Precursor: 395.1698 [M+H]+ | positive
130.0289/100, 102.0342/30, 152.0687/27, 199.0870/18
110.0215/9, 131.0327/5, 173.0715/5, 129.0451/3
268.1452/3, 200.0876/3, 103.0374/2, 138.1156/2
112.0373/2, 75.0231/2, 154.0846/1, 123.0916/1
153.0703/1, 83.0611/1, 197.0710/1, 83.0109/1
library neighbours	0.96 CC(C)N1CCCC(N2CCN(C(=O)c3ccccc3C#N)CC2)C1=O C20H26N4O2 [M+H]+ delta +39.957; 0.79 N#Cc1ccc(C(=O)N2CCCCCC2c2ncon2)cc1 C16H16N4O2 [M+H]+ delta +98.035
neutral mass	394.1617
formula	C19H21F3N4O2
fragments	199.0870 C12H11N2O+; 152.0687 C6H9F3N+; 130.0289 C8H4NO+; 110.0215 C3H3F3N+; 102.0342 C7H4N+
groups	amide; lactam; tertiary amine; nitrile; benzene ring; piperazine; trifluoromethyl
name	2-{4-[2-oxo-1-(2,2,2-trifluoroethyl)piperidin-3-yl]piperazine-1-carbonyl}benzonitrile
smiles	c1ccc(C#N)c(C(=O)N2CCN(C3CCCN(CC(F)(F)F)C3=O)CC2)c1
instrument	Bruker timsTOF Pro 2
collision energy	60 eV
ccs	186.9
